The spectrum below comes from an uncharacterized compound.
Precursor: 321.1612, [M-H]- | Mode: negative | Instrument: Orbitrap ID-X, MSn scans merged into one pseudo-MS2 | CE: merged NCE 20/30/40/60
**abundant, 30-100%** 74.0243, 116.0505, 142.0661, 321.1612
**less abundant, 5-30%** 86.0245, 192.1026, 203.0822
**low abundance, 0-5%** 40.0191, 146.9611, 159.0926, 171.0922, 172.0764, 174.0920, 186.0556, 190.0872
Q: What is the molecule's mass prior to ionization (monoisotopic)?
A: 322.1681
Q: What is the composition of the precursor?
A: C20H21N2O2-
Q: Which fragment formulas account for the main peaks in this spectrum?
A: 142.0661 C10H8N-; 116.0505 C8H6N-; 74.0243 C2H4NO2-
Q: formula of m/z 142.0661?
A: C10H8N-
Q: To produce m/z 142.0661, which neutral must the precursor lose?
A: C10H13NO2
Q: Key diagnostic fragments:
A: 74.0243 = glycinate
Q: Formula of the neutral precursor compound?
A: C20H22N2O2
Q: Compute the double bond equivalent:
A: 11
Q: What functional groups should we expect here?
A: carboxylic acid; secondary amine; benzene ring; indole
Q: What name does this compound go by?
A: N-(2-phenylpropyl)tryptophan
Q: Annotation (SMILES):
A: CC(CNC(Cc1c[nH]c2ccccc12)C(=O)O)c1ccccc1
